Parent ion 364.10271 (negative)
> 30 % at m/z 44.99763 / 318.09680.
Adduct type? [M+HCOO]-. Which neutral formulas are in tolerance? C17H18FNO2S (+0.9 ppm), C16H17NO6 (-3.4 ppm), C20H17NOS (+4.5 ppm), C12H14ClN9 (-4.9 ppm); 26 CHNOPSFCl formulas within 5 ppm. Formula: C17H18FNO2S. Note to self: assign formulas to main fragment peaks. 318.09680 C17H17FNO2S-. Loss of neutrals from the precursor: CH2O2 (formic acid from the adduct) to 318.09680. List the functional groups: amide, benzene ring, thiophene, aryl fluoride. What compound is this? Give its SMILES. O=C(NCc1ccc(F)cc1)C1(c2cccs2)CCOCC1. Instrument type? Orbitrap ID-X. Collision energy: NCE 15%.
